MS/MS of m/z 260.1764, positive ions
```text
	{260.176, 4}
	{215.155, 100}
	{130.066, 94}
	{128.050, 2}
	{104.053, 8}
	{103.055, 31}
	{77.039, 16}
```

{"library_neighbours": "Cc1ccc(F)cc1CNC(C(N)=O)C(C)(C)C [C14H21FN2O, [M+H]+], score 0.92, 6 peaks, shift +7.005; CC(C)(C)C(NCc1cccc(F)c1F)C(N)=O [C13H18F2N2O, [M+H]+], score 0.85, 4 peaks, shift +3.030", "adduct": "[M+H]+", "neutral_mass": "259.1685", "formula": "C15H21N3O", "fragments": "215.155 C14H19N2+, 130.066 C9H8N+, 103.055 C8H7+", "smiles": "Cc1cc(CNC(C)(C(N)=O)C(C)C)ccc1C#N", "name": "2-{[(4-cyano-3-methylphenyl)methyl]amino}-2,3-dimethylbutanamide", "instrument": "Bruker timsTOF Pro 2", "collision_energy": "20/40/60 eV combined", "ccs": "169.0"}
